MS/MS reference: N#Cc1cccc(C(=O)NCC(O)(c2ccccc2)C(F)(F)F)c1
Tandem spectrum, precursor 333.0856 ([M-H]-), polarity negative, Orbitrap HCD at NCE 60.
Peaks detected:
245.0705 : 3 | 160.0390 : 27 | 146.0233 : 5 | 144.0441 : 4 | 132.0444 : 11 | 102.0340 : 100 | 68.9950 : 18 | 41.9979 : 7
